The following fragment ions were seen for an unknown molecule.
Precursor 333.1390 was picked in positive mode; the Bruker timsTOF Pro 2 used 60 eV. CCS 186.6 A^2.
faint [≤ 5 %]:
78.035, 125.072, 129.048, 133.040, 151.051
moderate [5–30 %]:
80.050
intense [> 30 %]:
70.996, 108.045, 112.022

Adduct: [M+H]+
Formula: C16H20N4O2S
Smiles: Cc1nc(CNC(=O)NCc2ccc(OCC3CC3)nc2)cs1
